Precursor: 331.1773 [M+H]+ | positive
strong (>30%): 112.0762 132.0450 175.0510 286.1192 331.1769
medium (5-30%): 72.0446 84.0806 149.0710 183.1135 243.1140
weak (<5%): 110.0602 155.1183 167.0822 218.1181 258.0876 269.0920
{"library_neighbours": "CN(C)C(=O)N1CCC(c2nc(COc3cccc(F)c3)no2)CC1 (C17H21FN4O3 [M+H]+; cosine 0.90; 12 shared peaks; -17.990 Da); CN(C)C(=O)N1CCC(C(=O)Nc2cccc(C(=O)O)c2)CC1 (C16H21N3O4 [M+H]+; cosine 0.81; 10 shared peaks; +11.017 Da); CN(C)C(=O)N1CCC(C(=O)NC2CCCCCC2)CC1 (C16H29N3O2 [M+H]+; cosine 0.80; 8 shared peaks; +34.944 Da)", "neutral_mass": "330.1692", "formula": "C17H22N4O3", "precursor_ion": "C17H23N4O3+", "smiles": "CN(C)C(=O)N1CCC(c2nc(COc3ccccc3)no2)CC1", "name": "N,N-dimethyl-4-[3-(phenoxymethyl)-1,2,4-oxadiazol-5-yl]piperidine-1-carboxamide", "instrument": "Bruker timsTOF Pro 2", "collision_energy": "20 eV", "ccs": "174.4"}
